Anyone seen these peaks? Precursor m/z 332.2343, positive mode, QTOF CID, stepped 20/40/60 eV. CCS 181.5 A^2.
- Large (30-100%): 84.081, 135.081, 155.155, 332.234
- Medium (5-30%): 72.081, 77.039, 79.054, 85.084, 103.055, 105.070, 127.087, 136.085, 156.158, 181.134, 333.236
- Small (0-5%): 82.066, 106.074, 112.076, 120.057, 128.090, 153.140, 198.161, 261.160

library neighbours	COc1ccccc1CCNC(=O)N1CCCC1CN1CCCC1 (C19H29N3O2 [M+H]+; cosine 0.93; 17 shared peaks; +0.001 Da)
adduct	[M+H]+
formula	C19H29N3O2
fragments	155.155 C9H19N2+; 135.081 C9H11O+; 127.087 C6H11N2O+; 105.070 C8H9+; 84.081 C5H10N+
smiles	C1CCC(CN2CCCC2)N1C(=O)NC(C)c1ccccc1OC
